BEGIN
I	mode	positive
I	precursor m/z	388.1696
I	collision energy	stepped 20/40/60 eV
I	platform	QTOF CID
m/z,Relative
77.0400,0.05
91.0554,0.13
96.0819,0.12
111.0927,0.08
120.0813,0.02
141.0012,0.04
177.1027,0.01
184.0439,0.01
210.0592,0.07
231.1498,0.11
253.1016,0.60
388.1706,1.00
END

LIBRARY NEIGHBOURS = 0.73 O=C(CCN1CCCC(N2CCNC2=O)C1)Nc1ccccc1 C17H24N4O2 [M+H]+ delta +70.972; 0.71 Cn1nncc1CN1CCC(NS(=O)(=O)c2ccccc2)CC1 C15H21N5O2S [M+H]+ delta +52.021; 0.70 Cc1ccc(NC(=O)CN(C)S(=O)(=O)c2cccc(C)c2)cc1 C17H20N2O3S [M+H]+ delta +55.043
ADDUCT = [M+H]+
NEUTRAL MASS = 387.1617
FORMULA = C20H25N3O3S
FRAGMENTS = 231.1498 C14H19N2O+; 210.0592 C10H12NO2S+; 111.0927 C6H11N2+; 96.0819 C6H10N+; 91.0554 C7H7+
SMILES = c1cccc(CNC(=O)CN2CCC(NS(=O)(=O)c3ccccc3)CC2)c1
NAME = 2-(4-benzenesulfonamidopiperidin-1-yl)-N-benzylacetamide
